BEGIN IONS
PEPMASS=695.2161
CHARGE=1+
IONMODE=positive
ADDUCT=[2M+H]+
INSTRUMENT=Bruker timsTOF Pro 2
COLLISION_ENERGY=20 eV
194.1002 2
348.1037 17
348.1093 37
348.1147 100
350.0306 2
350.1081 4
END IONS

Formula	C15H17N5O3S
Precursor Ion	C30H35N10O6S2+
Smiles	Cn1c(=O)c2cc(C(=O)NCCCn3ccnc3)sc2n(C)c1=O
